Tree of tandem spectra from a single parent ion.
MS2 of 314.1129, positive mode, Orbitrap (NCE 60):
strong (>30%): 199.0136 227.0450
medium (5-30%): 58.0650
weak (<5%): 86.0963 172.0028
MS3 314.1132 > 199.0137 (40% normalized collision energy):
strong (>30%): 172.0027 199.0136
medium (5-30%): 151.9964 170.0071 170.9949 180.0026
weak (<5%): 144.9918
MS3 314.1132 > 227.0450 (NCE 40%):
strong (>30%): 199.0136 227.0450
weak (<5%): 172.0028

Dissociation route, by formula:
C14H18F2N3OS+ -(C6H13NO)-> C8H5F2N2S+
C14H18F2N3OS+ -(C4H9NO)-> C10H9F2N2S+
Which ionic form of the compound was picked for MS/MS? [M+H]+
Molecular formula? C14H17F2N3OS
What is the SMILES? CC(=O)N(CCCN(C)C)c1nc2c(F)cc(F)cc2s1
